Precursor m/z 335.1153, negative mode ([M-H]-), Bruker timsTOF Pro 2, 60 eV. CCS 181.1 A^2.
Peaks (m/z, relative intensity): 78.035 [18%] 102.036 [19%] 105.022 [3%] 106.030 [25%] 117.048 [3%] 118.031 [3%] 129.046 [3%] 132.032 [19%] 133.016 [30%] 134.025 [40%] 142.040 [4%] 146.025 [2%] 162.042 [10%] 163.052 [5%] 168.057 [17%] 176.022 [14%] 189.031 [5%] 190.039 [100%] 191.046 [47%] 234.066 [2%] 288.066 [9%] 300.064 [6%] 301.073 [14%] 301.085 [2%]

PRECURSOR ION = C18H15N4O3-
FORMULA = C18H16N4O3
RDBE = 13
GROUPS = amide, methoxy, benzene ring
SMILES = CNC(=O)c1cc(OC)ccc1NC(=O)c1cnc2ccccc2n1
